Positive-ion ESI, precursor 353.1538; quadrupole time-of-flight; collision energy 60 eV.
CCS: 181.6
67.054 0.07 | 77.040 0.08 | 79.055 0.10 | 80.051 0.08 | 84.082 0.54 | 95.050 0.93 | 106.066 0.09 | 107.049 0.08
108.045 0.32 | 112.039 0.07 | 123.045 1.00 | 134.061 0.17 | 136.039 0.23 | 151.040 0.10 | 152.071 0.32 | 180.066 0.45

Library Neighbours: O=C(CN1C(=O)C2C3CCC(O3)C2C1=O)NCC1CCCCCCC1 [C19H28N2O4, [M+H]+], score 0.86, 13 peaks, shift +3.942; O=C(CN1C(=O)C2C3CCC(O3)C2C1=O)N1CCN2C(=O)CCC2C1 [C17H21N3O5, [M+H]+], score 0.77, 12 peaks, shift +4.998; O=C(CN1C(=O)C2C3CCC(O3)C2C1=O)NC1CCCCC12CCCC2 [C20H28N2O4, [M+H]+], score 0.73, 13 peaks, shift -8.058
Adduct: [M+H]+
Candidate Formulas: C17H24N2O4S (+2.4 ppm), C9H20F4N6O4 (-4.8 ppm), C12H22F2N6O2S (-7.9 ppm), C13H26ClN4O3P (+9.7 ppm); 70 CHNOPSFCl formulas within 10 ppm
Formula: C17H24N2O4S
Fragments: 180.066 C9H10NO3+, 152.071 C8H10NO2+, 136.039 C7H6NO2+, 134.061 C8H8NO+, 123.045 C7H7O2+, 108.045 C6H6NO+, 95.050 C6H7O+, 84.082 C5H10N+
Name: 2-{3,5-dioxo-10-oxa-4-azatricyclo[5.2.1.0,2,6]decan-4-yl}-N-[2-(ethylsulfanyl)cyclopentyl]acetamide
Smiles: CCSC1CCCC1NC(=O)CN1C(=O)C2C3CCC(O3)C2C1=O
